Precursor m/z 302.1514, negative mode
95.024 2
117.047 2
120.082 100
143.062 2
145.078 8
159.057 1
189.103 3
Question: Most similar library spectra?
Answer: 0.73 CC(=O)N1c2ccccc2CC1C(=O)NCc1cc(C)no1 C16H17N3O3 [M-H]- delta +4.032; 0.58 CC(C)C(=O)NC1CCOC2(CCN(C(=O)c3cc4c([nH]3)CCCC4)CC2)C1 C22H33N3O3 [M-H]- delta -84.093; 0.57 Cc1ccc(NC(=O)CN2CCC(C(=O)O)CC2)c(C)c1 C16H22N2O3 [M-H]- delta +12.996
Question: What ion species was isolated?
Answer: [M-H]-
Question: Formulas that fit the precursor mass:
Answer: C9H21N9OS (-1.0 ppm), C16H21N3O3 (+1.3 ppm), C11H24F3N3OS (-1.8 ppm), C14H26NO4P (-4.2 ppm); 20 CHNOPSFCl formulas within 10 ppm
Question: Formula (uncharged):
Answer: C16H21N3O3
Question: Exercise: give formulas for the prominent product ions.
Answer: 189.103 C11H13N2O-, 145.078 C9H9N2-, 120.082 C8H10N-
Question: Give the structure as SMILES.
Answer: CC(C)c1ccc(C(=O)NC2CC(=O)N(C(C)C)C2=O)cn1
Question: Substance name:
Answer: N-[2,5-dioxo-1-(propan-2-yl)pyrrolidin-3-yl]-6-(propan-2-yl)pyridine-3-carboxamide
Question: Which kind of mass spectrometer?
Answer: Bruker timsTOF Pro 2
Question: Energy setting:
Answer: 60 eV
Question: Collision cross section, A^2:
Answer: 181.1
